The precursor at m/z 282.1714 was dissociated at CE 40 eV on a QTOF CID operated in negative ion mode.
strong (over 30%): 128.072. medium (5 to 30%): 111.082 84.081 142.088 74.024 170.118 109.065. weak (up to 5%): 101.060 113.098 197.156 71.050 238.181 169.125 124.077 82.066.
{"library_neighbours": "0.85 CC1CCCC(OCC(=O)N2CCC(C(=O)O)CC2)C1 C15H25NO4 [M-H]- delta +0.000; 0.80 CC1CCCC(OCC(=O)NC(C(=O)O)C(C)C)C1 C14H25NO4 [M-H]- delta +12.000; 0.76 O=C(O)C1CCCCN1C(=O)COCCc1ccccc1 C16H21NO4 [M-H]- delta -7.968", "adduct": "[M-H]-", "formula": "C15H25NO4", "fragments": "128.072 C6H10NO2-, 111.082 C7H11O-, 84.081 C5H10N-", "groups": "carboxylic acid, amide", "smiles": "CC1CCC(OCC(=O)NC(C)(C(=O)O)C2CC2)CC1"}
